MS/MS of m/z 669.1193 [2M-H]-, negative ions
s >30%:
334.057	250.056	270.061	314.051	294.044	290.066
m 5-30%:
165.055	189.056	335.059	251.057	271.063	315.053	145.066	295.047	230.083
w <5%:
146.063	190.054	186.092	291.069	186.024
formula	C13H15F2NO5S
precursor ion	C26H29F4N2O10S2-
fragments	334.057 C13H14F2NO5S-; 294.044 C13H12NO5S-; 270.061 C12H13FNO3S-
groups	carboxylic acid, methoxy, sulfonamide, benzene ring
smiles	COc1cc(S(=O)(=O)NC2(C)CC(F)(F)C2)ccc1C(=O)O
name	4-[(3,3-difluoro-1-methylcyclobutyl)sulfamoyl]-2-methoxybenzoic acid
instrument	Bruker timsTOF Pro 2
collision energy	40 eV
ccs	237.5
